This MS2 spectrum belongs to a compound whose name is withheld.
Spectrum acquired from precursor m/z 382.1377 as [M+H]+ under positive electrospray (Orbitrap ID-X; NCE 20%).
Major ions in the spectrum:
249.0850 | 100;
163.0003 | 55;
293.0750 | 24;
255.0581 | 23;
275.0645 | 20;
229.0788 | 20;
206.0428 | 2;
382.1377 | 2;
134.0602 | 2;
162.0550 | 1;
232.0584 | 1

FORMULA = C18H18F3N3O3
SMILES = O=C(Nc1ccc(C)cc1)N1CCN(C(=O)c2ccoc2C(F)(F)F)CC1
